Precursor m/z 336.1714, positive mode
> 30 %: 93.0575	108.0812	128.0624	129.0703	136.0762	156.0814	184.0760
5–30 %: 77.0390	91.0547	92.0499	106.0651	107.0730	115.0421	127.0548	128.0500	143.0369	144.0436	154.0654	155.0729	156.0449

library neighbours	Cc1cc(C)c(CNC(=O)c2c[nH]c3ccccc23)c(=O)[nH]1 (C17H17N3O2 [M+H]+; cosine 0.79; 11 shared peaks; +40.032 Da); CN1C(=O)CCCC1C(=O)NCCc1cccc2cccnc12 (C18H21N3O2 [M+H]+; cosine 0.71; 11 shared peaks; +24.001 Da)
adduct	[M+H]+
formula	C20H21N3O2
fragments	184.0760 C12H10NO+, 136.0762 C8H10NO+, 108.0812 C7H10N+
smiles	c1(C(=O)NCc2c(C)cc(C)[nH]c2=O)cn(CC=C)c2ccccc12
instrument	Bruker timsTOF Pro 2
collision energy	60 eV
ccs	185.1
